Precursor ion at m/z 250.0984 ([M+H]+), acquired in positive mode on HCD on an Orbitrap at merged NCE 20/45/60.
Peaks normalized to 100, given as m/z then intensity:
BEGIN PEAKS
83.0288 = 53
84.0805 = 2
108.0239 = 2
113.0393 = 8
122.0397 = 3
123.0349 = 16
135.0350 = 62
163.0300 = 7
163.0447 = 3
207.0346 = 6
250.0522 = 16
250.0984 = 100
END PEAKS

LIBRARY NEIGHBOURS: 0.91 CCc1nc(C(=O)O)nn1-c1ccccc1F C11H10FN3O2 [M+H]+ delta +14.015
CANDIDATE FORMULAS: C12H12FN3O2 (-0.9 ppm), C15H11N3O (+3.7 ppm), C14H16ClNO (-3.7 ppm), C7H15F4N3S (-4.6 ppm); 8 CHNOPSFCl formulas within 5 ppm
FORMULA: C12H12FN3O2
SMILES: CC(C)c1nc(C(=O)O)nn1-c1ccccc1F
